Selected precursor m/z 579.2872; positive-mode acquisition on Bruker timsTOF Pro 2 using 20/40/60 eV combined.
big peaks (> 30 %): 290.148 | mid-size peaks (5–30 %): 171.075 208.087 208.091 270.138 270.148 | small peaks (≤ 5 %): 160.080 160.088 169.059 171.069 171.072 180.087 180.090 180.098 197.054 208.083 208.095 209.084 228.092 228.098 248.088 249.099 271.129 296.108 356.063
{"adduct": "[2M+H]+", "formula": "C13H18F3N3O", "precursor_ion": "C26H37F6N6O2+", "fragments": "290.148 C13H19F3N3O+", "smiles": "CC(C)N(C)C(=O)C1CCc2[nH]nc(C(F)(F)F)c2C1"}
